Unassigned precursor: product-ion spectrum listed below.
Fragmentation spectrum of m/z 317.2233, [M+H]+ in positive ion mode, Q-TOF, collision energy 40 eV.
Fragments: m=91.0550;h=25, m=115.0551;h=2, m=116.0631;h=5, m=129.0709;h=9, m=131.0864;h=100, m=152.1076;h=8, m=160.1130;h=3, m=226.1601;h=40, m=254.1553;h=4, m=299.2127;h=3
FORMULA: C19H28N2O2
SMILES: C1N(CCC=Cc2ccccc2)CCCC1(O)CC(=O)N(C)C
NAME: 2-[3-hydroxy-1-(4-phenylbut-3-en-1-yl)piperidin-3-yl]-N,N-dimethylacetamide
